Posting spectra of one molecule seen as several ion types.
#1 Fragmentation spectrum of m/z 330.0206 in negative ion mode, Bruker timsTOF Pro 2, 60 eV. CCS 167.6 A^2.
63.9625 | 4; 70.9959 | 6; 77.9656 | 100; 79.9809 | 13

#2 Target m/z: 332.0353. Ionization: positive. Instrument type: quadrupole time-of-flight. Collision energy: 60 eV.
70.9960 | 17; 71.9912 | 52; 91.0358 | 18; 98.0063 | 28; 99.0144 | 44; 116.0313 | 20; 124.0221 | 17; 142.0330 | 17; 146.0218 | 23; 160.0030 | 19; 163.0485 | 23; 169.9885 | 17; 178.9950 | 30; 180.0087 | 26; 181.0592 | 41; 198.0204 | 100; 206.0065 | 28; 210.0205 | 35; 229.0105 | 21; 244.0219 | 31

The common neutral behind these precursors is 331.0279 from 330.0206 as [M-H]-, 331.0280 from 332.0353 as [M+H]+.
Q: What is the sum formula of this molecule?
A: C9H12F3N3O3S2
Q: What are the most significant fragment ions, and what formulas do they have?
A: from the [M+H]+ precursor, 229.0105 C8H9N2O2S2+, 98.0063 C4H4NS+, 91.0358 C4H5F2+
Q: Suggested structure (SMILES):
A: Cc1nc(N2CCC(O)(C(F)(F)F)C2)sc1S(N)(=O)=O
